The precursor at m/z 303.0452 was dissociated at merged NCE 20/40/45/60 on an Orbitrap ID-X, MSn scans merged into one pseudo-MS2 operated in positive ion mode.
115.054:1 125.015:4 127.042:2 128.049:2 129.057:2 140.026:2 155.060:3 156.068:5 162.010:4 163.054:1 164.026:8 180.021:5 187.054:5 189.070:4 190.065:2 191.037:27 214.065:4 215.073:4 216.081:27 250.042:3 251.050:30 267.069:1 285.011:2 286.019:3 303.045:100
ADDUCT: [M+H]+
FORMULA: C16H12Cl2N2
SMILES: Nc1nc2cc(Cl)ccc2cc1Cc1ccc(Cl)cc1
